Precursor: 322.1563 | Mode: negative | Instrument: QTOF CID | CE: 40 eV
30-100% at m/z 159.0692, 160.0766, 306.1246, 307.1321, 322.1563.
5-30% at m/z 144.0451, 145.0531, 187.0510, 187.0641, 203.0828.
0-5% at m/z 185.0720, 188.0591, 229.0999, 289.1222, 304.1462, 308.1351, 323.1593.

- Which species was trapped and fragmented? [M-H]-
- Possible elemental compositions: C11H23ClFN7O (-0.3 ppm), C10H23FN7O2P (+0.3 ppm), C19H21N3O2 (+0.6 ppm), C13H23F2N3O4 (-6.5 ppm), C17H20F3N3 (+8.2 ppm); 29 CHNOPSFCl formulas within 10 ppm
- MolecularFormula: C19H21N3O2
- Ion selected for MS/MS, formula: C19H20N3O2-
- Annotate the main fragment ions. 307.1321 C18H17N3O2-, 306.1246 C18H16N3O2-, 160.0766 C10H10NO-, 159.0692 C10H9NO-, 145.0531 C9H7NO-
- Losses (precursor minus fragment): CH3 (a methyl radical) to 307.1321
- Calc. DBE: 11
- Inferred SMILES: Cc1ccc(C(C)NC(=O)c2ccc3c(c2)C(C)(C)C(=O)N3)nc1
